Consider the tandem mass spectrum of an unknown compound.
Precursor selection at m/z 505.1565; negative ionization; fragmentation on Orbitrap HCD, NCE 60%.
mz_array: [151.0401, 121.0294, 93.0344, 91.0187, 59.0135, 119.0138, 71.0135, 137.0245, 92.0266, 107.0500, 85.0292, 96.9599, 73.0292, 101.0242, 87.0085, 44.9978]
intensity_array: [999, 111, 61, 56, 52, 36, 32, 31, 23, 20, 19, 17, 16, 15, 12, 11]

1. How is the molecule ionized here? [M+HCOO]-
2. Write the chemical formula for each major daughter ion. 151.0401 C8H7O3-, 137.0245 C7H5O3-, 121.0294 C7H5O2-, 119.0138 C7H3O2-, 93.0344 C6H5O-, 91.0187 C6H3O-, 71.0135 C3H3O2-, 59.0135 C2H3O2-
3. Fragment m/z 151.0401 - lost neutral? C13H22O11
4. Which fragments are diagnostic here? 59.0135 = acetate or sugar cross-ring ion
5. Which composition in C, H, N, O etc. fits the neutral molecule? C20H28O12
6. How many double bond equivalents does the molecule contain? 7
7. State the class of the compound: Organooxygen compounds / Carbohydrates and carbohydrate conjugates
8. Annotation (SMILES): COC(=O)c1ccccc1OC1OC(CO)C(O)C(O)C1OC1OC(C)C(O)C(O)C1O
